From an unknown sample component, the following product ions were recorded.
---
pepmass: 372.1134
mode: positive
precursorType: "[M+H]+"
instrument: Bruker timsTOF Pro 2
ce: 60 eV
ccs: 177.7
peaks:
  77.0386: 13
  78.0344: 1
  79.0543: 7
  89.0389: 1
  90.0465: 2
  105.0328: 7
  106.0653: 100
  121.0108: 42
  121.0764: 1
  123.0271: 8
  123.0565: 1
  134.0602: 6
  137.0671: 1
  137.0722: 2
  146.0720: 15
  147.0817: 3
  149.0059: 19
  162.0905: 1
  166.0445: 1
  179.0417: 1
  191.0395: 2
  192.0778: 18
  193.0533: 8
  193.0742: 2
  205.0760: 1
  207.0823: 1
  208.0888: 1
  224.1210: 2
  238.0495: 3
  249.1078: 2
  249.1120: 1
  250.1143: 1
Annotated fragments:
149.0059 C8H5OS+; 146.0720 C8H8N3+; 121.0108 C7H5S+; 106.0653 C7H8N+; 77.0386 C6H5+
What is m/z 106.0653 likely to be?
C7H8N+
Fragment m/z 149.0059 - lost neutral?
C9H13N5O2
Which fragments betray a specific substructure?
105.0328 = benzoyl, 77.0386 = phenyl
Which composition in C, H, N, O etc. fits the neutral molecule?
C17H17N5O3S
RDBE:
12
Substructure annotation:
carboxylic acid, amide, thioether, benzene ring, pyrimidine
Give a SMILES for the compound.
Cc1nc2nc(SCc3ccc(C(N)=O)cc3)nn2c(C)c1CC(=O)O
